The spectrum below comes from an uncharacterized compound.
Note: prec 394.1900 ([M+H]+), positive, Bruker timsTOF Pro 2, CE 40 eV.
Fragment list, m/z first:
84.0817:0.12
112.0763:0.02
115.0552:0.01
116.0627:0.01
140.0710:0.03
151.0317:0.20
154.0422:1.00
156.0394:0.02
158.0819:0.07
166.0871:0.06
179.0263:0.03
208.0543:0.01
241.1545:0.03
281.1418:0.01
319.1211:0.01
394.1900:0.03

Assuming [M+H]+, subtracting the adduct gives 394.1900 - 1.0073 = 393.1827 Da for the neutral.
80 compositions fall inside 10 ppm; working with C20H28ClN3O3 (+2.0 ppm; RDBE 8).
How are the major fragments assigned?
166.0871 C9H12NO2+, loss of C11H17ClN2O
154.0422 C8H9ClN+, loss of C12H20N2O3
151.0317 C9H8Cl+, loss of C11H21N3O3
140.0710 C7H10NO2+, loss of C13H19ClN2O
84.0817 C5H10N+, loss of C15H19ClN2O3; tetrahydropyridinium (piperidine type)
Best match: c1(Cl)cccc(C2C(C(=O)N3CCC(OCCCN)CC3)CC(=O)N2C)c1 [C20H28ClN3O3]
Stereochemistry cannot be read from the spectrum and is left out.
